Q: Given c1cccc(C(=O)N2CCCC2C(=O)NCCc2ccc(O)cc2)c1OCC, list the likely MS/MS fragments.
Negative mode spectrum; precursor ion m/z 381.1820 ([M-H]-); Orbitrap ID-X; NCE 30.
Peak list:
strong (>30%): 114.0554 118.0292 [C7H4NO-] 190.0865 [C11H12NO2-] 353.1499 [C20H21N2O4-]
medium (5-30%): 215.0816 [C12H11N2O2-] 256.0971 [C15H14NO3-] 284.1284 381.1810 [C22H25N2O4-]
